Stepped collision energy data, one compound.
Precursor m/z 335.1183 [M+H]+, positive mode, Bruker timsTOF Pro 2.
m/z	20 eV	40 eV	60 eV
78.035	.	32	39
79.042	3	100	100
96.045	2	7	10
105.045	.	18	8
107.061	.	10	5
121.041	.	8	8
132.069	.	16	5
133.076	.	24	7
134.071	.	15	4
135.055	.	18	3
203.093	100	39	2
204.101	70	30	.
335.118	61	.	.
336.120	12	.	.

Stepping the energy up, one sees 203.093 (C10H11N4O+) lose its lead to 79.042 (C5H5N+).
{"fragments": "203.093 C10H11N4O+; 79.042 C5H5N+; 78.035 C5H4N+", "formula": "C15H18N4O3S", "smiles": "C#CCCCS(=O)(=O)Nc1c(C)nn(C)c1Oc1cccnc1"}
